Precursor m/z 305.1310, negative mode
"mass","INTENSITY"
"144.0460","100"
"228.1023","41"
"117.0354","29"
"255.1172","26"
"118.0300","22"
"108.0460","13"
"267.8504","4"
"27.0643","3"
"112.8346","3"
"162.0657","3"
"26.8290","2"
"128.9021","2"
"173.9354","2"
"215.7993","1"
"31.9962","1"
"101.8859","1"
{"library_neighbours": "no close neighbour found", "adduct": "[M-H]-", "candidate_formulas": "C16H19FN2O3 (+1.0 ppm), C13H20F2N2O4 (-2.7 ppm), C11H23ClN6S (-3.5 ppm), C19H18N2O2 (+4.7 ppm), C11H22N4O4S (+6.9 ppm); 32 CHNOPSFCl formulas within 10 ppm", "formula": "C16H19FN2O3", "smiles": "CC1CC(=O)NC(C(=O)NC2(c3ccccc3F)COC2)C1", "name": "rac-(2R,4R)-N-[3-(2-fluorophenyl)oxetan-3-yl]-4-methyl-6-oxopiperidine-2-carboxamide", "instrument": "Bruker timsTOF Pro 2", "collision_energy": "20/40/60 eV combined", "ccs": "181.7"}
